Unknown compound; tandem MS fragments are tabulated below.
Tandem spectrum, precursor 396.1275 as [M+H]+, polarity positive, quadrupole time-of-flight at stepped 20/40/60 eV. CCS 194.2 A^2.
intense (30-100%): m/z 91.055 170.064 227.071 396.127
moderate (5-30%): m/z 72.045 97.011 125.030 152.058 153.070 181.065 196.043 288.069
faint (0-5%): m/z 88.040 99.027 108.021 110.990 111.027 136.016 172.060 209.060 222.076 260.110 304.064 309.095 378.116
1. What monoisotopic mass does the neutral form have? 395.1191
2. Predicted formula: C22H21NO4S
3. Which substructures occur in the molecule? amide, phenol, benzene ring, morpholine, thiophene
4. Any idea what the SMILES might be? O=C(c1cc(OCc2ccccc2)ccc1O)N1CCOC(c2ccsc2)C1
